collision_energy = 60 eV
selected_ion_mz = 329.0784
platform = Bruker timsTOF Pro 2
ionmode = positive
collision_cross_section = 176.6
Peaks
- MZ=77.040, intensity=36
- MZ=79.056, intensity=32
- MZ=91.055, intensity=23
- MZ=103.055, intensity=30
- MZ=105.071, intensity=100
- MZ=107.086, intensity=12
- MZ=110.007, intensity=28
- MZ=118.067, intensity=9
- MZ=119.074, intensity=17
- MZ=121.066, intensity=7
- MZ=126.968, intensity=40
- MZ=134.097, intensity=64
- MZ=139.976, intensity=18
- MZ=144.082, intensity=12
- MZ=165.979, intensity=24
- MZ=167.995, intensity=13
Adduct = [M+H]+
Formula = C17H16N2OS2
Smiles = c1cc(C)c(C)c(N(C)C(=O)c2cnc(-c3ccsc3)s2)c1
